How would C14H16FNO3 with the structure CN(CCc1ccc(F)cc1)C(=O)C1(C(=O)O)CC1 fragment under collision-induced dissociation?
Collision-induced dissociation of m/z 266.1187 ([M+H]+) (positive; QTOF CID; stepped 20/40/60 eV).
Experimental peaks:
Dominant, above 30% of base peak	123.0610,103.0548,248.1091
Intermediate, 5-30%	180.0825,113.0237,77.0394,95.0130,97.0286,266.1192,154.1033
Minor, below 5%	124.0759,109.0453
